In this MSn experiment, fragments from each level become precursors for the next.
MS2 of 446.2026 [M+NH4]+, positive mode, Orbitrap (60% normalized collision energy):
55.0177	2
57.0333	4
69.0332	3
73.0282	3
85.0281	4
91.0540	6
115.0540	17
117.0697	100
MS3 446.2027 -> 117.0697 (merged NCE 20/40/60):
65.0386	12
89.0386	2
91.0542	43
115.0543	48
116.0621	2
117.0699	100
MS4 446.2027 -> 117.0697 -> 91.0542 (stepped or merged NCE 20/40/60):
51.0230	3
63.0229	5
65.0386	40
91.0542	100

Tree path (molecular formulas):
C20H32NO10+ -(C11H23NO10)-> C9H9+ -(C2H2)-> C7H7+
Q: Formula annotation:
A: C20H28O10
Q: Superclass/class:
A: Fatty Acyls / Fatty acyl glycosides
Q: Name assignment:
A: Rosarin
Q: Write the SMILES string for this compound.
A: OCC1OC(OCC2OC(OCC=Cc3ccccc3)C(O)C(O)C2O)C(O)C1O
Q: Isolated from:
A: Rhodiola rosea, Rhodiola sachalinensis, Rhodiola crenulata, Juniperus phoenicea, among others
